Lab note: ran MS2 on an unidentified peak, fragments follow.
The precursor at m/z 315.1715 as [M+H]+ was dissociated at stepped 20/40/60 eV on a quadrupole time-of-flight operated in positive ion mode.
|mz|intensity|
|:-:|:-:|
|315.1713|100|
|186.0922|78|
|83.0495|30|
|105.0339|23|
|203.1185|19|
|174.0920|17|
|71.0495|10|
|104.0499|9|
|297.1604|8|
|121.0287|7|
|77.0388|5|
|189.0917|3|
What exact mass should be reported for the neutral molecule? 314.1630. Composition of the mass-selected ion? C18H23N2O3+. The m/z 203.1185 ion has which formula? C12H15N2O+. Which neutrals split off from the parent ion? H2O (water) to 297.1604. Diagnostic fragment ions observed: 77.0388 = phenyl. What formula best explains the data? C18H22N2O3. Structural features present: amide; benzene ring. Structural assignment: Cc1oc(-c2ccccc2)nc1CCNC(=O)CC1CCCO1.
